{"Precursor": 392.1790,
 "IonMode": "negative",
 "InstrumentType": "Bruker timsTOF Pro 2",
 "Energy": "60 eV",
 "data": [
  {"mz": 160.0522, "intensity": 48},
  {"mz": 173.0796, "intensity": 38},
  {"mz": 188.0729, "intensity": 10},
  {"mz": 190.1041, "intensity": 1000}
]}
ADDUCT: [M+HCOO]-
NEUTRAL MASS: 347.1809
CANDIDATE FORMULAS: C19H23F2N3O (-0.4 ppm), C11H27F2N5O3S (+1.5 ppm), C15H27FN3O3P (+9.8 ppm); 35 CHNOPSFCl formulas within 10 ppm
FORMULA: C19H23F2N3O
PRECURSOR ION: C20H24F2N3O3-
SMILES: N#CC1CCN(C(=O)NCC2(c3c(F)cccc3F)CCCC2)CC1
NAME: 4-cyano-N-{[1-(2,6-difluorophenyl)cyclopentyl]methyl}piperidine-1-carboxamide
